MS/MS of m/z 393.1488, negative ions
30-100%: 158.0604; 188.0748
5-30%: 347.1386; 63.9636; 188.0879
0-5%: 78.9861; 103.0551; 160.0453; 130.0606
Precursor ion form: [M+Cl]-
Chemical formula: C19H23FN4O2
Formula, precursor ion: C19H23ClFN4O2-
RDBE: 10
Q: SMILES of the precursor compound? COC1CC(CNC(=O)Cc2ccccc2F)N(c2cc(C)ncn2)C1
Instrument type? Bruker timsTOF Pro 2
Energy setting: 40 eV
CCS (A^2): 188.5
